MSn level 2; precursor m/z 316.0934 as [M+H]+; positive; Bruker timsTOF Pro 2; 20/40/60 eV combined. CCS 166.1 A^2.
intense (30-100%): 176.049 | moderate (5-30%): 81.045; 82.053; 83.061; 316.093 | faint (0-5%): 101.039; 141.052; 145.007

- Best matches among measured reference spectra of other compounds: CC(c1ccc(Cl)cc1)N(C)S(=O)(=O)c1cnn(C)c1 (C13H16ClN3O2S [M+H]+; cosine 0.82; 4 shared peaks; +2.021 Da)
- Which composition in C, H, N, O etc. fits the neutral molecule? C13H15F2N3O2S
- Which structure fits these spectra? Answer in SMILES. Cn1cnc(S(=O)(=O)N(C)C(C)c2ccc(F)c(F)c2)c1
